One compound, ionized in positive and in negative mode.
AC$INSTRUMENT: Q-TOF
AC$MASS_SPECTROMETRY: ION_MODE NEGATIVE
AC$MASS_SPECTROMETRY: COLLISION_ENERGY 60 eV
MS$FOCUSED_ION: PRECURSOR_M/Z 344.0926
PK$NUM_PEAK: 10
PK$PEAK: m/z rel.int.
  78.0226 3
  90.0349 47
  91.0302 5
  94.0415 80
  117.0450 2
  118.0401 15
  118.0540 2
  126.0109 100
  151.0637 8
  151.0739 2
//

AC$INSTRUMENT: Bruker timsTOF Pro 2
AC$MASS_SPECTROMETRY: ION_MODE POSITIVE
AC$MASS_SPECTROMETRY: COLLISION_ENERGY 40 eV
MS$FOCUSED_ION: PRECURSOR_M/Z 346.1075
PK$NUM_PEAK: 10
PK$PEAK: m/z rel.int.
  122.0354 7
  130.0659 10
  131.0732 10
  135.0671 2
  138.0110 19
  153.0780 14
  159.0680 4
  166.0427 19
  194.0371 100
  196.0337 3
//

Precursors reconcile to 345.0999 from 344.0926 as [M-H]-, 345.1002 from 346.1075 as [M+H]+.
formula: C16H16ClN5O2
fragments: from the [M+H]+ precursor, 194.0371 C10H9ClNO+, 166.0427 C9H9ClN+, 138.0110 C7H5ClN+, 131.0732 C9H9N+, 130.0659 C9H8N+
smiles: c1(C(=O)NC)ccc(NC2CC(=O)N(c3ccccc3Cl)C2)nn1
